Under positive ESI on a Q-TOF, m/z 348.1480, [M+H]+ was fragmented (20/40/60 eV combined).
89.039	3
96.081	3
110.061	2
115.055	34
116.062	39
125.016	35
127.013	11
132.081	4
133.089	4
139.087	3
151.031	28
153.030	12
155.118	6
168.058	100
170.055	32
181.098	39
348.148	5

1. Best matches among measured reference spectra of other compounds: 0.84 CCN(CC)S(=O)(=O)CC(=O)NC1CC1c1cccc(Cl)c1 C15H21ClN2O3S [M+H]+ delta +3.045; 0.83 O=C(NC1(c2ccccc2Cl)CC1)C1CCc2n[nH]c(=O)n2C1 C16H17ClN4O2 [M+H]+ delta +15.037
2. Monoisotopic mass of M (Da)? 347.1401
3. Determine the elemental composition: C18H22ClN3O2
4. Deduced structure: Cc1noc(C)c1CCCNC(=O)NC1CC1c1cccc(Cl)c1
